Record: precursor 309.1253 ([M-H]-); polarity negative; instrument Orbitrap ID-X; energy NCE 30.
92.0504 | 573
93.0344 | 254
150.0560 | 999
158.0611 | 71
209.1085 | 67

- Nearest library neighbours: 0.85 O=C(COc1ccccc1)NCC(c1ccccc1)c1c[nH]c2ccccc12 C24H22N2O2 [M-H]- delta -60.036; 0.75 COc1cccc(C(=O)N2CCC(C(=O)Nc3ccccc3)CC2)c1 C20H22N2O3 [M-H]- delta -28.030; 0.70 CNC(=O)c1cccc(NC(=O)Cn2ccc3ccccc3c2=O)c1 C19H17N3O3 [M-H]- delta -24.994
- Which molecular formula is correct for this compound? C18H18N2O3
- Top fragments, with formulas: 150.0560 C8H8NO2-; 93.0344 C6H5O-; 92.0504 C6H6N-
- 2D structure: O=C(COc1ccccc1)NC1CC(=O)N(c2ccccc2)C1
- What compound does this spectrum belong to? N-(5-oxo-1-phenylpyrrolidin-3-yl)-2-phenoxyacetamide
